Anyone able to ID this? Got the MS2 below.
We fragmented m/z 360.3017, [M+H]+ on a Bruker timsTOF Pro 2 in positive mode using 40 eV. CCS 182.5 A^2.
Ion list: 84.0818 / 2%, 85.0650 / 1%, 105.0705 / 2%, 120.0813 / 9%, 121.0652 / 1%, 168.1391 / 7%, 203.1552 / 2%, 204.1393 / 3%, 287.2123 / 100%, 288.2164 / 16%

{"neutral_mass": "359.2937", "precursor_ion": "C22H38N3O+", "fragments": "287.2123 C18H27N2O+; 168.1391 C10H18NO+; 120.0813 C8H10N+", "neutral_losses": "C4H11N (diethylamine) to 287.2123", "formula": "C22H37N3O", "rdbe": "6", "groups": "amide; tertiary amine; aniline nitrogen; benzene ring; piperidine", "smiles": "c1(CCN(CC)CC)ccc(NC2CCN(C(=O)C(C)(C)C)CC2)cc1", "name": "1-[4-({4-[2-(diethylamino)ethyl]phenyl}amino)piperidin-1-yl]-2,2-dimethylpropan-1-one"}
